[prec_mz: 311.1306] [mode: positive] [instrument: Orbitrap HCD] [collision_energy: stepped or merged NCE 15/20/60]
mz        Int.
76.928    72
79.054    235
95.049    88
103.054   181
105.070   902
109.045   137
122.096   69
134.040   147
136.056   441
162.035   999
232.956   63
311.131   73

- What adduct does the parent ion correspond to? [M+H]+
- Monoisotopic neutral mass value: 310.1230
- Ion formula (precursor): C17H16FN4O+
- Key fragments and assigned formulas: 105.070 C8H9+, 103.054 C8H7+, 79.054 C6H7+
- Any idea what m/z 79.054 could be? C6H7+
- How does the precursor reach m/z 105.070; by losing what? C9H7FN4O
- Are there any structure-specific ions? 109.045 = fluorobenzyl
- Which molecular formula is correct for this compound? C17H15FN4O
- RDBE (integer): 12
- Detected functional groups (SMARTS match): amide, benzene ring, aryl fluoride
- Which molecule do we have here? 1-(3-fluorophenyl)-N-(2-phenylethyl)-1H-1,2,3-triazole-4-carboxamide
- Annotated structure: O=C(NCCc1ccccc1)c1cn(-c2cccc(F)c2)nn1
